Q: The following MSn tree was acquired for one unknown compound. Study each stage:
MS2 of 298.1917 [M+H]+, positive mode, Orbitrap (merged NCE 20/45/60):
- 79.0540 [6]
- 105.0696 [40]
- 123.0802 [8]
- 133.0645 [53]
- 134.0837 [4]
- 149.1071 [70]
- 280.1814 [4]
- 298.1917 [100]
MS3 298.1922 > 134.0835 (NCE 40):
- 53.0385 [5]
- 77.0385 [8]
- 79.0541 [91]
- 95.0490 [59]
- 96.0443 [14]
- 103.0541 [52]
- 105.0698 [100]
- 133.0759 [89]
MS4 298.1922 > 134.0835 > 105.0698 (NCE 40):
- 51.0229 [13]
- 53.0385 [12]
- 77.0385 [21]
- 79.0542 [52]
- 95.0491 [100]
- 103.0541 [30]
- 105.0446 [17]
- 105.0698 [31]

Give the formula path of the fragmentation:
C18H24N3O+ -(C10H14NO)-> C8H10N2+ -(HN2)-> C8H9+
Q: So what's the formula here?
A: C18H23N3O
Q: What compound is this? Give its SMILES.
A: Cc1ccc(C)c(C(=O)NCC2CCCn3cc(C)nc32)c1
